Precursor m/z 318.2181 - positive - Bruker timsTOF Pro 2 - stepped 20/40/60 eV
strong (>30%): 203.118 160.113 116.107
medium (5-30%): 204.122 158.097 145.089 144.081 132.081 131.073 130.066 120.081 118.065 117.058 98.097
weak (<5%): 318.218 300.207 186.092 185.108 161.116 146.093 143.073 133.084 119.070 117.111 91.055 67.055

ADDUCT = [M+H]+
NEUTRAL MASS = 317.2103
CANDIDATE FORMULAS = C18H27N3O2 (+1.6 ppm), C15H28FN3O3 (-2.0 ppm), C13H28ClN7 (+4.3 ppm), C15H31N3O2S (-9.1 ppm), C13H25F2N7 (-9.9 ppm); 12 CHNOPSFCl formulas within 10 ppm
FORMULA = C18H27N3O2
FRAGMENTS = 203.118 C12H15N2O+; 160.113 C11H14N+; 144.081 C10H10N+; 132.081 C9H10N+; 116.107 C6H14NO+
RDBE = 7
SMILES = CN(CC1(CO)CC1)C(=O)NCC1CCN(C)c2ccccc21
